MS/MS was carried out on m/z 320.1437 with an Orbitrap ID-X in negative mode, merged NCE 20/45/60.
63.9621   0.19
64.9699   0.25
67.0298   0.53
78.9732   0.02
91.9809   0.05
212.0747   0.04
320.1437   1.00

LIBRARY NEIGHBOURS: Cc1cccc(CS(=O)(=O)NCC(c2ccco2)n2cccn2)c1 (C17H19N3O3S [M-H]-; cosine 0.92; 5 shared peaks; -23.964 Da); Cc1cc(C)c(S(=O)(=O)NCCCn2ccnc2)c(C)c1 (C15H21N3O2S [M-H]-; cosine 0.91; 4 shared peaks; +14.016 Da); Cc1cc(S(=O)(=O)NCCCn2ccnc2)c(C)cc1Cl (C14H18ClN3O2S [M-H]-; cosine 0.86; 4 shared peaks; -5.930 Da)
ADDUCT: [M-H]-
CANDIDATE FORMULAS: C16H23N3O2S (-0.4 ppm), C15H25ClFNO3 (+0.9 ppm), C14H17F2N7 (-1.2 ppm), C16H20F5N (-1.9 ppm); 16 CHNOPSFCl formulas within 5 ppm
FORMULA: C16H23N3O2S
FRAGMENTS: 212.0747 C10H14NO2S-; 91.9809 CH2NO2S-; 67.0298 C3H3N2-; 64.9699 HO2S-; 63.9621 O2S-
SMILES: C(CCNS(=O)(=O)c1c(C)c(C)cc(C)c1C)n1ccnc1
NAME: N-(3-Imidazol-1-yl-propyl)-2,3,5,6-tetramethyl-benzenesulfonamide
